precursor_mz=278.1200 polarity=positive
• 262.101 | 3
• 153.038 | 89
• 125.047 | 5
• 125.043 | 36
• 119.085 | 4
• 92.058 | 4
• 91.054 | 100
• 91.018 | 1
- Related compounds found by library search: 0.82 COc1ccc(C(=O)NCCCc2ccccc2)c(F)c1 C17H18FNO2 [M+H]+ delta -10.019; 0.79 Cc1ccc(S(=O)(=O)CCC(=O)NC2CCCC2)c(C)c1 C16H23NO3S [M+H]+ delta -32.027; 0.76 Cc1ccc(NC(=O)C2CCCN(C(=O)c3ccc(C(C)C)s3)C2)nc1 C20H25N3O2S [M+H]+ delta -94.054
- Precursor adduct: [M+NH4]+
- Formulas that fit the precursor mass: C12H14F2O4 (+0.6 ppm), C15H16O2S (-3.6 ppm), C7H15ClF2N4O2 (+3.9 ppm), C9H14FN4O2P (+9.0 ppm); 27 CHNOPSFCl formulas within 10 ppm
- Molecular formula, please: C15H16O2S
- Give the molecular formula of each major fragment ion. 153.038 C8H9OS+; 125.043 C7H9S+; 91.054 C7H7+
- Diagnostic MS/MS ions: 91.054 = benzyl/tropylium
- Predicted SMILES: c1(C)cc(C)ccc1S(=O)(=O)Cc1ccccc1
- What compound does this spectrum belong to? 2,4-dimethyl-1-phenylmethanesulfonylbenzene
- Instrument: Bruker timsTOF Pro 2
- Energy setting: 20 eV
- Collision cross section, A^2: 238.7
